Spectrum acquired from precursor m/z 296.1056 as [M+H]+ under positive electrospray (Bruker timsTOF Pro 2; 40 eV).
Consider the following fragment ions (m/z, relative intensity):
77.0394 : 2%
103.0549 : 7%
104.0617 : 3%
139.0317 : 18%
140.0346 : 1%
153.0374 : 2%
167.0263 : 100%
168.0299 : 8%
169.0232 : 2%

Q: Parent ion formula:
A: C15H19ClNO3+
Q: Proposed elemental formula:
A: C15H18ClNO3
Q: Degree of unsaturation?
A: 7
Q: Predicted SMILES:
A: C1CCC(CC(=O)O)N1C(=O)c1cc(C)c(C)cc1Cl
